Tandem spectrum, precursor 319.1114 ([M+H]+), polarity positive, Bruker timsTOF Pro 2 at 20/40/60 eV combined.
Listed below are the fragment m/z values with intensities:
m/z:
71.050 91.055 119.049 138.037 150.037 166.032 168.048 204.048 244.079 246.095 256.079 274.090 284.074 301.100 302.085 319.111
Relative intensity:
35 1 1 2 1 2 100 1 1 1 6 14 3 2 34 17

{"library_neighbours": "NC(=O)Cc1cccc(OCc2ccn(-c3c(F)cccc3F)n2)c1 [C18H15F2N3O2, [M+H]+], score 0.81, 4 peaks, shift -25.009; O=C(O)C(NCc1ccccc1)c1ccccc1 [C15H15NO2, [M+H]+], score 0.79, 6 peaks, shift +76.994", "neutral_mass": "318.1038", "formula": "C16H18N2O3S", "precursor_ion": "C16H19N2O3S+", "neutral_losses": "H3N (ammonia) to 302.085, CH3NO (formamide (or NH3 + CO)) to 274.090", "name": "2-(2-{[2-(oxolan-2-yl)-1,3-thiazol-4-yl]methoxy}phenyl)acetamide", "smiles": "NC(=O)Cc1ccccc1OCc1csc(C2CCCO2)n1"}
